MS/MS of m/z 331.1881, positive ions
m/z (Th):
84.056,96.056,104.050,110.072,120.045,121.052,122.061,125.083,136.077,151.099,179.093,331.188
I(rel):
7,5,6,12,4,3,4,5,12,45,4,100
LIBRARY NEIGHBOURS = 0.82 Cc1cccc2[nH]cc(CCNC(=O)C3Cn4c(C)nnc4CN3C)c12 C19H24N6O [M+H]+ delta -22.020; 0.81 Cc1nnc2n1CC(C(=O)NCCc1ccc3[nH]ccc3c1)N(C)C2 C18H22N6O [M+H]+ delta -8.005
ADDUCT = [M+H]+
FORMULA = C16H22N6O2
FRAGMENTS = 151.099 C7H11N4+; 136.077 C8H10NO+; 110.072 C5H8N3+; 104.050 C7H6N+; 84.056 C3H6N3+
SMILES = COc1ncccc1CCNC(=O)C1Cn2c(C)nnc2CN1C
INSTRUMENT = Bruker timsTOF Pro 2
COLLISION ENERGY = 20/40/60 eV combined
CCS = 170.9
